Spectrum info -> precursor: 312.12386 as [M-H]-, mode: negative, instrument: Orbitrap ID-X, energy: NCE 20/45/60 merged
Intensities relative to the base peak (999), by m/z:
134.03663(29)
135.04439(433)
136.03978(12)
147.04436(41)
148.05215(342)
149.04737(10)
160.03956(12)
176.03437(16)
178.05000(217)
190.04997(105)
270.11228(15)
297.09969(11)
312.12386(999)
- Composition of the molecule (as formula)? C18H19NO4
- Likely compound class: Benzenoids / Phenols
- Give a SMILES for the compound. c1(OC)ccc(CCNC(=O)C=Cc2ccc(O)c(O)c2)cc1
- Structure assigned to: N-Caffeoyl O-methyltyramine
